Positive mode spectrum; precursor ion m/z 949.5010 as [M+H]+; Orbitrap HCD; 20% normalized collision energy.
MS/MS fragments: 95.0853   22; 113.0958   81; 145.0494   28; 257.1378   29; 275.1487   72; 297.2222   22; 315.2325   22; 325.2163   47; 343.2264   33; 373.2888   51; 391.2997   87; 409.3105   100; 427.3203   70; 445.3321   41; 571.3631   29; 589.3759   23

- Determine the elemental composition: C46H76O20
- Identify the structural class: Steroidal glycosides
- Inferred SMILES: CC(C)=C(C)CC(O)C(C)C1CCC2C3C4OC4C4(O)CC(OC5OC(CO)C(OC6OC(CO)C(OC7OC(CO)C(O)C(O)C7O)C(O)C6O)C(O)C5O)CC(O)C4(C)C3CCC12C
